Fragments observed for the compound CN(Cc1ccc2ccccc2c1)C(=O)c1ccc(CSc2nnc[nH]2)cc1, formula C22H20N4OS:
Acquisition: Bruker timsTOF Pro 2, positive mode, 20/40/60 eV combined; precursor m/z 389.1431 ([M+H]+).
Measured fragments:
389.1433 12 C22H21N4OS+
288.1387 16 C20H18NO+
260.1431 7 C19H18N+
231.1172 7
218.0378 3 C10H8N3OS+
217.1004 3
216.0925 3
215.0859 2
170.0969 16 C12H12N+
141.0704 100 C11H9+
115.0546 9
91.0546 37 C7H7+
CCS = 197.2
